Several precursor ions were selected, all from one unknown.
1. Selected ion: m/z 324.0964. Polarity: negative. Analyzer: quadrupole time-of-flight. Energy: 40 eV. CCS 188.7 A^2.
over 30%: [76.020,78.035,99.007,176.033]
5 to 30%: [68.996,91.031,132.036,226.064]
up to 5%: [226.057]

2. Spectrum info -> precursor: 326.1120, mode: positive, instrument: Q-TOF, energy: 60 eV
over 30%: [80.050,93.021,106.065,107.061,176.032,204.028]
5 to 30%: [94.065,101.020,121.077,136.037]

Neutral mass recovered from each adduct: 325.1037 from 324.0964 as [M-H]-, 325.1047 from 326.1120 as [M+H]+.
{"formula": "C15H14F3N3O2", "fragments": "from the [M+H]+ precursor, 204.028 C8H5F3NO2+, 176.032 C7H5F3NO+, 107.061 C6H7N2+, 93.021 C5H3NO+, 80.050 C5H6N+", "smiles": "CC(NC(=O)c1ccc(OCC(F)(F)F)nc1)c1ccncc1"}
